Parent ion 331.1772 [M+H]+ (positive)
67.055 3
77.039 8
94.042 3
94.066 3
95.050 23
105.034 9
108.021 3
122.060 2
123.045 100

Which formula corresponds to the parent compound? C17H22N4O3. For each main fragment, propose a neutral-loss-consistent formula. 123.045 C7H7O2+, 105.034 C7H5O+, 95.050 C6H7O+, 94.042 C4H4N3+, 77.039 C6H5+. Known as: 2-(dimethylamino)-6-[1-(3-ethylfuran-2-carbonyl)pyrrolidin-3-yl]pyrimidin-4-ol. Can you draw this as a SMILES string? CCc1ccoc1C(=O)N1CCC(c2cc(O)nc(N(C)C)n2)C1. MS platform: Bruker timsTOF Pro 2. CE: 60 eV. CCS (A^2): 175.0.
